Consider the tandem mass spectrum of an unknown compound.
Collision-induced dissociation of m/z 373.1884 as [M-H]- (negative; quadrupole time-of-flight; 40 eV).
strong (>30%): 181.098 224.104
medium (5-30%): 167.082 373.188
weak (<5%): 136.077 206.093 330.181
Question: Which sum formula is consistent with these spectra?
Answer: C19H26N4O4
Question: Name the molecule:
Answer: 2-{2,4-dioxo-1,3-diazaspiro[4.5]decan-3-yl}-N-[(2-methoxy-4,6-dimethylpyridin-3-yl)methyl]acetamide
Question: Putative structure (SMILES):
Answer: n1c(C)cc(C)c(CNC(=O)CN2C(=O)NC3(CCCCC3)C2=O)c1OC
